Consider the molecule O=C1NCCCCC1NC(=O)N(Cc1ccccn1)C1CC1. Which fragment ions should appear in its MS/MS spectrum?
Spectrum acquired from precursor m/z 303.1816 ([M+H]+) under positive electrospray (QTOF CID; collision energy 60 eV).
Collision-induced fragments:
65.040 7 C5H5+
78.035 2 C5H4N+
80.050 5 C5H6N+
82.066 2 C5H8N+
84.082 7 C5H10N+
92.050 100 C6H6N+
93.058 47 C6H7N+
111.092 3 C6H11N2+
117.058 14 C8H7N+
132.082 4 C9H10N+
149.108 3 C9H13N2+
